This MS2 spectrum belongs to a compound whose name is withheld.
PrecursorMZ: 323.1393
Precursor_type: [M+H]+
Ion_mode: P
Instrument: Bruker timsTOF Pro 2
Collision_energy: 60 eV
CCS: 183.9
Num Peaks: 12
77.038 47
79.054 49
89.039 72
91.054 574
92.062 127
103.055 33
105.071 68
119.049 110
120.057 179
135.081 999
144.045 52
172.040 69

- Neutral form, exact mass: 322.1317
- Composition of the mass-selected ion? C19H19N2O3+
- Which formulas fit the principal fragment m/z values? 135.081 C9H11O+, 120.057 C8H8O+, 91.054 C7H7+
- m/z 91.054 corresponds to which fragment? C7H7+
- Which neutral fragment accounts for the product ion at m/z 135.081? C10H8N2O2
- Diagnostic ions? 91.054 = benzyl/tropylium, 77.038 = phenyl
- Empirical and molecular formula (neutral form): C19H18N2O3
- Degrees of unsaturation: 12
- Contained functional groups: amide; methoxy; benzene ring; pyridine
- What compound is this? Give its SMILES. COc1ccc(CNC(=O)c2c[nH]c(=O)c3ccccc23)cc1C
- Identified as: N-[(4-methoxy-3-methylphenyl)methyl]-1-oxo-1,2-dihydroisoquinoline-4-carboxamide
